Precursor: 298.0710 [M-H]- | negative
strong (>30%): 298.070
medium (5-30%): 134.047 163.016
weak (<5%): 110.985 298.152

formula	C10H14N5O4P
fragments	163.016 C5H8O4P-, 134.047 C5H4N5-, 110.985 CH4O4P-
class	Imidazopyrimidines / Purines and purine derivatives
name	Besifovir
smiles	Nc1ncc2ncn(CC3(OCP(=O)(O)O)CC3)c2n1
instrument	Orbitrap ID-X
collision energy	NCE 20%
